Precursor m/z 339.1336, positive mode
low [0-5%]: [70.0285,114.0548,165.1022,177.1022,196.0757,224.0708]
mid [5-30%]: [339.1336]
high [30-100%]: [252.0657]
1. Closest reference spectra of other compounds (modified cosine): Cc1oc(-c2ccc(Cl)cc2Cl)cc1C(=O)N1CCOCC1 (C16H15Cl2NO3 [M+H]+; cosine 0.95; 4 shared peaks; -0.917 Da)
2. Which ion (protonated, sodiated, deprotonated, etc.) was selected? [M+H]+
3. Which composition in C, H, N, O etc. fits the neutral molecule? C19H18N2O4
4. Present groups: amide, lactam, benzene ring, morpholine
5. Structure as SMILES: CN1C(=O)c2ccccc2Oc2ccc(C(=O)N3CCOCC3)cc21
6. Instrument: Orbitrap ID-X
7. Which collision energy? NCE 30
